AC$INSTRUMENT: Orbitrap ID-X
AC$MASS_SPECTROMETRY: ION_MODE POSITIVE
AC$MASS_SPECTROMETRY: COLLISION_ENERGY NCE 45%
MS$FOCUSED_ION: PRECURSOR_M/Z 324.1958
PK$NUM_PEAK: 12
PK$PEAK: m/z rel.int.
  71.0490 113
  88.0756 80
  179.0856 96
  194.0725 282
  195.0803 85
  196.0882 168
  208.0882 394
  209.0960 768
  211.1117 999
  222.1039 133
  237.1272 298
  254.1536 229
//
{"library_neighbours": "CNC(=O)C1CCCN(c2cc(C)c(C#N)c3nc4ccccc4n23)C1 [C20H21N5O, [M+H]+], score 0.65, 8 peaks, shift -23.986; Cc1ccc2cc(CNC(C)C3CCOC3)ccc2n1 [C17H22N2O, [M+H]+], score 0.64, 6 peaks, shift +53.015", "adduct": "[M+H]+", "formula": "C21H25NO2", "groups": "amide; methoxy; benzene ring", "smiles": "CCCC(=O)N1CCc2c(-c3ccc(OC)cc3)cccc2C1C", "name": "1-[5-(4-METHOXYPHENYL)-1-METHYL-1,2,3,4-TETRAHYDROISOQUINOLIN-2-YL]BUTAN-1-ONE"}
